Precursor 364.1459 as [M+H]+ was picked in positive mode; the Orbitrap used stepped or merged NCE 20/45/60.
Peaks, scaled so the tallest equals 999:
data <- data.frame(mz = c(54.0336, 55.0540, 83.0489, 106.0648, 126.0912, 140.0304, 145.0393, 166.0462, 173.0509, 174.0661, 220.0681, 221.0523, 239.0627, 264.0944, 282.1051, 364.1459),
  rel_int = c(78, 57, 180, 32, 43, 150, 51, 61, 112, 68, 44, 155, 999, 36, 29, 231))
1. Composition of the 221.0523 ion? C11H7F2N2O+
2. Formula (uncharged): C18H19F2N3O3
3. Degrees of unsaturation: 10
4. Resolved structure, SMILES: Cc1cn(-c2c(F)cccc2F)nc1C(=O)N1CCOCC12CCOC2
